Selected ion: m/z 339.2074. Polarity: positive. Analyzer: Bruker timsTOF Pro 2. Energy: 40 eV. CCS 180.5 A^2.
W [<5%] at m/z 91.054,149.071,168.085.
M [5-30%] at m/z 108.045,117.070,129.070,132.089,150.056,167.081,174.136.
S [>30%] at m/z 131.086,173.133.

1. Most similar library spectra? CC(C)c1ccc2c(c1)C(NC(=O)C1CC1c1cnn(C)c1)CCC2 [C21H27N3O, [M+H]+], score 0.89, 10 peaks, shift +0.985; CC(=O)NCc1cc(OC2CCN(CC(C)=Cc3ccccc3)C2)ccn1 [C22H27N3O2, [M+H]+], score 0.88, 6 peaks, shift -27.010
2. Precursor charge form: [M+H]+
3. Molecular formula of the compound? C21H26N2O2
4. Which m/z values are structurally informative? 91.054 = benzyl/tropylium
5. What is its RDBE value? 10
6. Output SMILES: CC(C)c1ccc2c(c1)C(NC(=O)CCc1ccc(=O)[nH]c1)CCC2
